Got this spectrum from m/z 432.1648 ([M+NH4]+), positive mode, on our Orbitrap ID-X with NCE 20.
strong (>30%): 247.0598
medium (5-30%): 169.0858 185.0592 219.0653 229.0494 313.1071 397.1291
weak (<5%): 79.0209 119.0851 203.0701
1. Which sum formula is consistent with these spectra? C22H22O8
2. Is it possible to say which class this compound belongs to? Lignans, neolignans and related compounds > Lignan lactones > Podophyllotoxins
3. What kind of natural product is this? Shikimates and Phenylpropanoids; Lignans; Arylnaphthalene and aryltetralin lignans
4. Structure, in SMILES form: COc1cc(C2c3cc4c(cc3C(O)C3COC(=O)C23)OCO4)cc(OC)c1OC
5. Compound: podophyllotoxin
